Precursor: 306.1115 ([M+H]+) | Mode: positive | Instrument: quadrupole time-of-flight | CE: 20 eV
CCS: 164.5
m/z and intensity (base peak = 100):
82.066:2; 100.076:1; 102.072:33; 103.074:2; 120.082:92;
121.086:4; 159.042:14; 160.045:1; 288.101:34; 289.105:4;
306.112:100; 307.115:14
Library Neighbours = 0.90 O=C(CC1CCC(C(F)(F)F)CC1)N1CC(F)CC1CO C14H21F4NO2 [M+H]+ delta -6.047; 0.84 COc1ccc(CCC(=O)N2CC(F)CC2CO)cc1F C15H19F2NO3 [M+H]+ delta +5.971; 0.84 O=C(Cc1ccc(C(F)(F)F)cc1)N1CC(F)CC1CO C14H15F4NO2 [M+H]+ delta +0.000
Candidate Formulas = C14H15F4NO2 (+1.1 ppm), C12H12FN7O2 (+1.9 ppm), C9H18F3N3O3S (+7.0 ppm), C14H21ClFNOS (+8.5 ppm); 47 CHNOPSFCl formulas within 10 ppm
Formula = C14H15F4NO2
Precursor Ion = C14H16F4NO2+
Fragments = 288.101 C14H14F4NO+, 120.082 C5H11FNO+, 102.072 C5H9FN+
Smiles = O=C(Cc1cccc(C(F)(F)F)c1)N1CC(F)CC1CO
